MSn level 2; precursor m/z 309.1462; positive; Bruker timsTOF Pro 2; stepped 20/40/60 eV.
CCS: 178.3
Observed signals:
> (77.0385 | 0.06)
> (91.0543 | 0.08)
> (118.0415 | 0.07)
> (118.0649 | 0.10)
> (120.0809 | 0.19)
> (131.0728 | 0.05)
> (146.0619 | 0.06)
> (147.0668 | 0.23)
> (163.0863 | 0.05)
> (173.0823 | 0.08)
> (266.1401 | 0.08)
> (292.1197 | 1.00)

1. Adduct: [M+H]+
2. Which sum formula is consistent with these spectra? C16H16N6O
3. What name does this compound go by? 4-[4-(3-cyanopyrazin-2-yl)piperazin-1-yl]benzamide
4. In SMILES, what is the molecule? N#Cc1nccnc1N1CCN(c2ccc(C(N)=O)cc2)CC1
